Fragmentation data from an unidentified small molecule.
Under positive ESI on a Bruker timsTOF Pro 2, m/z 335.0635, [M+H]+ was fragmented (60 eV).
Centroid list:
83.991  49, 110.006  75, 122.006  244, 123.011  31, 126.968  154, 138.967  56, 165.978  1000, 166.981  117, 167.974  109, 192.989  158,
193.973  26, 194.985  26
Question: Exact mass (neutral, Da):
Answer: 334.0558
Question: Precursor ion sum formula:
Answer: C14H15N4O2S2+
Question: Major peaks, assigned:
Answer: 165.978 C7H4NS2+; 83.991 C3H2NS+
Question: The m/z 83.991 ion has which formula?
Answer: C3H2NS+
Question: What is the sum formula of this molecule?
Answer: C14H14N4O2S2
Question: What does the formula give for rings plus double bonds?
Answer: 10
Question: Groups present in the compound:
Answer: amide; thiophene; thiazole
Question: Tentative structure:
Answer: CC(=O)NC(C)(C)c1noc(-c2cnc(-c3ccsc3)s2)n1
